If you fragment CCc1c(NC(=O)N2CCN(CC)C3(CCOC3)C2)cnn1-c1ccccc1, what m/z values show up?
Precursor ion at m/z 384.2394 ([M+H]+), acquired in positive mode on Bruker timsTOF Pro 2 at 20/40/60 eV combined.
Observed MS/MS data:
Major (>30%): 171.1496 [C9H19N2O+]
Moderate (5-30%): 83.0496 [C5H7O+] / 214.0977 [C12H12N3O+]
Minor (<5%): 72.0812 [C4H10N+] / 101.1076 [C5H13N2+] / 126.0916 [C7H12NO+] / 128.1074 [C7H14NO+] / 384.2397 [C21H30N5O2+]
